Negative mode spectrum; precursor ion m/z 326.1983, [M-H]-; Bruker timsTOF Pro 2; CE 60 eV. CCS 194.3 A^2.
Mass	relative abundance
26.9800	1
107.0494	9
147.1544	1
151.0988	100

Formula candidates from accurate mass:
C14H30FNO6 (-0.4 ppm), C18H25N5O (-1.0 ppm), C10H27ClFN9 (-1.9 ppm), C13H25F4N5 (+3.0 ppm); 17 CHNOPSFCl formulas within 10 ppm
What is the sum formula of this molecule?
C18H25N5O
What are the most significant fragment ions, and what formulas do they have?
151.0988 C7H11N4-
Does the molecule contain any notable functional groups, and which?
urea; benzene ring; piperidine
Annotated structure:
Cc1cc(C)c(CNC(=O)N2CCC(c3nnc[nH]3)CC2)c(C)c1
